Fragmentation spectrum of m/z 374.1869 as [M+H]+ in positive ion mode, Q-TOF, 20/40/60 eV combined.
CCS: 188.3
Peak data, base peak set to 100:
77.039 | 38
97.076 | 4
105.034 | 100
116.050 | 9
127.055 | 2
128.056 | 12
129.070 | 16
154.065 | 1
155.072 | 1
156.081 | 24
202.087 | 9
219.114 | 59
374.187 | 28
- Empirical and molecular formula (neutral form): C23H23N3O2
- Best-matching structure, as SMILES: N#Cc1ccc(C2(NC(=O)C3CCN(C(=O)c4ccccc4)C3)CCC2)cc1
